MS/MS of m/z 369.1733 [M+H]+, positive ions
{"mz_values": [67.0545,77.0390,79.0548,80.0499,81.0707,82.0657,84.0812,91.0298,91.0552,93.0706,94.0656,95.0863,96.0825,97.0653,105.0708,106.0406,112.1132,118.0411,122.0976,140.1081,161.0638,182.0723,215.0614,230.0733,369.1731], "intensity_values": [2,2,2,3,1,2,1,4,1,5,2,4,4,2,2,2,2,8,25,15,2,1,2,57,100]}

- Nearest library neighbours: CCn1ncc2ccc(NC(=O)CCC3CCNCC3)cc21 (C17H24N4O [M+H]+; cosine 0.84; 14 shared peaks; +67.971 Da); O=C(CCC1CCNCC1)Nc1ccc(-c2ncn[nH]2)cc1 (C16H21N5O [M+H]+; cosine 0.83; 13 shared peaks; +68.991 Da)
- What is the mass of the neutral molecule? 368.1649
- What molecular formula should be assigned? C20H21FN4O2
- Which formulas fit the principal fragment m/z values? 230.0733 C12H9FN3O+; 96.0825 C6H10N+; 95.0863 C7H11+
- Propose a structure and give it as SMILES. Fc1ccc(Oc2ccc(-c3noc(CCC4CCNCC4)n3)cn2)cc1
- Instrument: Bruker timsTOF Pro 2
- Which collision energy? stepped 20/40/60 eV
- Collision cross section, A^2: 198.2
